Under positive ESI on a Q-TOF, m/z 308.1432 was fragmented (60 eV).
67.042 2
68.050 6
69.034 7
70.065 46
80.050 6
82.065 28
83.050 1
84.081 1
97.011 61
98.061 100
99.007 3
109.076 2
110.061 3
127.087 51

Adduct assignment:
[M+H]+
Formula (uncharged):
C15H21N3O2S
Detected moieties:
amide; tertiary amine; pyrrolidine; thiophene
Predicted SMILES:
NC(=O)C1CCN(CC(=O)N(Cc2ccsc2)C2CC2)C1
Any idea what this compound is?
1-({cyclopropyl[(thiophen-3-yl)methyl]carbamoyl}methyl)pyrrolidine-3-carboxamide
